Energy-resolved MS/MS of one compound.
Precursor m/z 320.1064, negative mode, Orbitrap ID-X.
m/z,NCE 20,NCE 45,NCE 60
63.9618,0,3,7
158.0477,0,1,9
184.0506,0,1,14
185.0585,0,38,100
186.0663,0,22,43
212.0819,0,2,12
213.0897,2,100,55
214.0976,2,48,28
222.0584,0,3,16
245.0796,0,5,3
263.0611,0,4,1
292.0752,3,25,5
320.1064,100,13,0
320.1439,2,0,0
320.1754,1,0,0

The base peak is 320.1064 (C15H18N3O3S-) when the collision energy is low and 185.0585 (C10H7N3O-) when it is high.
ADDUCT	[M-H]-
FRAGMENTS	292.0752 C13H14N3O3S-; 214.0976 C12H12N3O-; 213.0897 C12H11N3O-; 212.0819 C12H10N3O-; 186.0663 C10H8N3O-; 185.0585 C10H7N3O-; 184.0506 C10H6N3O-
FORMULA	C15H19N3O3S
NAME	N-[3-(6-ethoxypyridazin-3-yl)phenyl]propane-1-sulfonamide
SMILES	CCCS(=O)(=O)Nc1cccc(-c2ccc(OCC)nn2)c1
